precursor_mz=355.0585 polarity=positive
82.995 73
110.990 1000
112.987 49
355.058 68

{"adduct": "[M+H]+", "formula": "C15H15FN2O3S2", "precursor_ion": "C15H16FN2O3S2+", "fragments": "112.987 C5H2FS+, 110.990 C5H3OS+, 82.995 C4H3S+", "groups": "amide; sulfonamide; benzene ring; piperazine; thiophene; aryl fluoride", "smiles": "O=C(c1ccsc1)N1CCN(S(=O)(=O)c2ccc(F)cc2)CC1", "instrument": "Bruker timsTOF Pro 2", "collision_energy": "20/40/60 eV combined", "ccs": "176.5"}
